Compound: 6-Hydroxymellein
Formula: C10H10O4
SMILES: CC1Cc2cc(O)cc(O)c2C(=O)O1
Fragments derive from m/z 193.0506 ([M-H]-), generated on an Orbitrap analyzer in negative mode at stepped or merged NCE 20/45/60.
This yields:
41.0029=12 = C2HO-
65.0029=4 = C4HO-
105.0706=9 = C8H9-
107.0499=10 = C7H7O-
131.0499=7 = C9H7O-
149.0604=15 = C9H9O2-
175.0397=4 = C10H7O3-
193.0500=100 = C10H9O4-
